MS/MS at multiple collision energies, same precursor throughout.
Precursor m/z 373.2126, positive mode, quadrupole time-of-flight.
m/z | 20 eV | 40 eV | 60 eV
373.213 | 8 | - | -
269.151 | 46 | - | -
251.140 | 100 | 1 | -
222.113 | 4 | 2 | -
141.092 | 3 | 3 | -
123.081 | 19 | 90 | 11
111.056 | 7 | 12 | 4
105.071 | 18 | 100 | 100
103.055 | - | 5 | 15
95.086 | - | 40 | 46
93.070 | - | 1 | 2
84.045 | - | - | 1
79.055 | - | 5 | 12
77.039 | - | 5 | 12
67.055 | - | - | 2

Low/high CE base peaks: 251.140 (C13H19N2O3+) / 105.071 (C8H9+).
What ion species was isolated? [M+H]+
Assign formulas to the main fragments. 269.151 C13H21N2O4+, 251.140 C13H19N2O3+, 123.081 C8H11O+, 111.056 C5H7N2O+, 105.071 C8H9+, 103.055 C8H7+, 95.086 C7H11+, 79.055 C6H7+
Which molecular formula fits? C21H28N2O4
Predicted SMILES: CC(c1ccccc1)N1CC(C(=O)NC2CCCCCC2C(=O)O)CC1=O
